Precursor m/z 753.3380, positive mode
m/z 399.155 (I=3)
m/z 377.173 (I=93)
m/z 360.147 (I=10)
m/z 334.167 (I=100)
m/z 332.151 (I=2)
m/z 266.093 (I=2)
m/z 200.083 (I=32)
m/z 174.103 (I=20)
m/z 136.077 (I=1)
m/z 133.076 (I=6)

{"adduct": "[2M+H]+", "formula": "C20H20N6O2", "fragments": "377.173 C20H21N6O2+; 360.147 C20H18N5O2+; 334.167 C19H20N5O+; 200.083 C11H10N3O+; 174.103 C10H12N3+", "smiles": "CCc1c(C(=O)Nc2ccc3c(c2)N(C(N)=O)CC3)cnn1-c1ccccn1", "instrument": "Bruker timsTOF Pro 2", "collision_energy": "stepped 20/40/60 eV", "ccs": "269.2"}
